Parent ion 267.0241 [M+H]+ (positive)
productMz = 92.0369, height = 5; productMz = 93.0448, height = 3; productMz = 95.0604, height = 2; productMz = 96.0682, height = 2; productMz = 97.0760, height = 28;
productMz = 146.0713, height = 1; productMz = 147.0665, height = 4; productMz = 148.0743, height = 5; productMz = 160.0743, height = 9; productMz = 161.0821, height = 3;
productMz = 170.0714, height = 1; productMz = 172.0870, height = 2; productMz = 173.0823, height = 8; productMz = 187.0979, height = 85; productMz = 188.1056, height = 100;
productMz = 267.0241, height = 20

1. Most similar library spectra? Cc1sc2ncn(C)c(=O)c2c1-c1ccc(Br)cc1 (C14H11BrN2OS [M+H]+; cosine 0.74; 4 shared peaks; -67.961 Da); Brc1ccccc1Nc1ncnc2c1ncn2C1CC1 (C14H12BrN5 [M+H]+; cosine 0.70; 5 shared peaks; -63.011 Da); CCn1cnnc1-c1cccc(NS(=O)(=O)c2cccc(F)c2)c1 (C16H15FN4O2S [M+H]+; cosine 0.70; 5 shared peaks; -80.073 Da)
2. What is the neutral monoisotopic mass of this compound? 266.0167
3. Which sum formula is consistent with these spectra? C10H11BrN4
4. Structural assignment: Brc1c[nH]c(-c2nnc3n2CCCC3)c1
5. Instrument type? Orbitrap ID-X
6. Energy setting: NCE 45%
